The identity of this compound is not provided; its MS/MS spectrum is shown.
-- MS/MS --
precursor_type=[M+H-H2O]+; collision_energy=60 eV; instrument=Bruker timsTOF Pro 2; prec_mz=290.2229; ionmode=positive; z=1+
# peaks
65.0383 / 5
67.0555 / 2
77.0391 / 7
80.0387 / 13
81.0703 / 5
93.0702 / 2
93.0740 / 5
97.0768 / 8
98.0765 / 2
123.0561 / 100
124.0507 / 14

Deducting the [M+H-H2O]+ adduct from the precursor gives 290.2229 + 17.0033 = 307.2262 Da.
10 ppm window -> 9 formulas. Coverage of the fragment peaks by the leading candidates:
C17H29N3O2 +0.7 ppm, 96%
C14H30FN3O3 -3.0 ppm, 79%
C15H34NO3P -4.7 ppm, 83%
C16H34ClNO2 -5.3 ppm, 70%
A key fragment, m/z 97.0768, matches C5H9N2+ derived from C17H29N3O2 and has no counterpart in C15H34NO3P.
Fragment-based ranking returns C17H29N3O2; error = +0.7 ppm, RDBE = 5.
Annotated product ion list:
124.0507 C5H6N3O+, loss of C12H22
123.0561 C6H7N2O+, loss of C11H21N
97.0768 C5H9N2+, loss of C12H19NO
81.0703 C6H9+, loss of C11H19N3O
80.0387 C4H4N2+, loss of C13H24NO
77.0391 C6H5+, loss of C11H23N3O
65.0383 C5H5+, loss of C12H23N3O
Structural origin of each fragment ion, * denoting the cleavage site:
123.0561 *C(=O)c1cc(C)nn1C
97.0768 *c1cc(C)nn1C
With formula C17H29N3O2, the structure that explains the spectrum is Cc1cc(C(=O)NCC2(O)CCC(C(C)(C)C)CC2)n(C)n1.
